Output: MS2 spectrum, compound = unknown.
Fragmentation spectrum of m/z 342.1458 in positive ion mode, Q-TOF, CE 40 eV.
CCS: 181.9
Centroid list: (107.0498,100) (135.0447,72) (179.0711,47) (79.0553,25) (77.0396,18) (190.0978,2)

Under [M+H]+, neutral M equals 342.1458 - 1.0073 = 341.1385 Da.
Accurate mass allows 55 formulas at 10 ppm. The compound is C18H19N3O4 (+2.8 ppm, 11 rings plus double bonds).
Assigned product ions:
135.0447 C8H7O2+, loss of C10H13N3O2
107.0498 C7H7O+, loss of C11H13N3O3
79.0553 C6H7+, loss of C12H13N3O4
77.0396 C6H5+, loss of C12H15N3O4
Suggested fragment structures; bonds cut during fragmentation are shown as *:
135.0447 *C(=O)c1ccoc1C1CC1
107.0498 *c1ccoc1C1CC1
Answer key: 2-cyclopropyl-N-[1-(2-hydroxyethyl)-3-(2-methylfuran-3-yl)-1H-pyrazol-5-yl]furan-3-carboxamide (C18H19N3O4); SMILES c1(-c2cc(NC(=O)c3ccoc3C3CC3)n(CCO)n2)ccoc1C
